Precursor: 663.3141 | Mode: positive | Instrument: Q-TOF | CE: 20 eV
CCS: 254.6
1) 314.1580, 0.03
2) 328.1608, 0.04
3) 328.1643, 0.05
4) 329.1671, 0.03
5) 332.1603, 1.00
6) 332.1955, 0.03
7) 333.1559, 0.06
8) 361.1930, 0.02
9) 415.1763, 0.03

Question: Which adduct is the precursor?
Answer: [2M+H]+
Question: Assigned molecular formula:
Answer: C17H21N3O4
